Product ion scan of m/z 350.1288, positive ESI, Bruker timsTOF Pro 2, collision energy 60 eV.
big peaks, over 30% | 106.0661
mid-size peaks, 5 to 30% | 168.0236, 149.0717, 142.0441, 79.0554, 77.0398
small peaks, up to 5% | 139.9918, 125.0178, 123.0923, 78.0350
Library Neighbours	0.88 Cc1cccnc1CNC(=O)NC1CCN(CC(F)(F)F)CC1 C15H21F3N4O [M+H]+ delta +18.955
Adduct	[M+H]+
Neutral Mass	349.1209
Candidate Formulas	C9H18F3N5O6 (+1.7 ppm), C15H19N5O3S (+1.9 ppm), C12H26ClF2N3S2 (-2.7 ppm), C10H26Cl2N5O2P (+4.0 ppm), C11H21F2NO9 (+8.8 ppm); 79 CHNOPSFCl formulas within 10 ppm
Formula	C15H19N5O3S
Fragments	168.0236 C6H6N3OS+; 149.0717 C8H9N2O+; 142.0441 C5H8N3S+; 106.0661 C7H8N+; 77.0398 C6H5+
Name	methyl 4-[5-({[(3-methylpyridin-2-yl)methyl]carbamoyl}amino)-1,3,4-thiadiazol-2-yl]butanoate
Smiles	COC(=O)CCCc1nnc(NC(=O)NCc2ncccc2C)s1
